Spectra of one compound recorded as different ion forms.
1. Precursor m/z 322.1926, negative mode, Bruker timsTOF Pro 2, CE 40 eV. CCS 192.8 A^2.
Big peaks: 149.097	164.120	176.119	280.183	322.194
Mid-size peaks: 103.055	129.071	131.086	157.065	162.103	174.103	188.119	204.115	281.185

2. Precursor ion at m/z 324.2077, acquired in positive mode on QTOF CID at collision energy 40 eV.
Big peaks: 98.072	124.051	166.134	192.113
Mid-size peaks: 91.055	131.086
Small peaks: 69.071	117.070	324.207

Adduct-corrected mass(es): 323.1999 from 322.1926 as [M-H]-; 323.2004 from 324.2077 as [M+H]+.
1. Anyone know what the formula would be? C20H25N3O
2. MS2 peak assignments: from the [M-H]- precursor, 280.183 C18H22N3-; 176.119 C10H14N3-; 174.103 C10H12N3-; 164.120 C9H14N3-; 131.086 C10H11-
3. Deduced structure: Cn1nc(C2CCCC2)cc1NC(=O)CC1CC1c1ccccc1
